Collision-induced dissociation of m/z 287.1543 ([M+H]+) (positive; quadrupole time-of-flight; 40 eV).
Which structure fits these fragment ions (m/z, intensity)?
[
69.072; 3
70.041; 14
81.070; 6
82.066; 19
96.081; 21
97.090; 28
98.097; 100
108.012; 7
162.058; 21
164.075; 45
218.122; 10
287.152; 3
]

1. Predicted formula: C12H22N4O2S
2. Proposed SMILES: CCCCS(=O)(=O)N1CCCC(Cn2cncn2)C1
